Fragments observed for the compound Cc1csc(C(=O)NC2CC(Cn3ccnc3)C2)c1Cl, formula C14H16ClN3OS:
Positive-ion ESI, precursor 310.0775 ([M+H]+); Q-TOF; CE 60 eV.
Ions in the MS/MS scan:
abundant, over 30%:
158.967 [C6H4ClOS+]
less abundant, 5 to 30%:
69.045 [C3H5N2+]	78.941	87.000	94.996 [C5H3S+]	130.973 [C5H4ClS+]
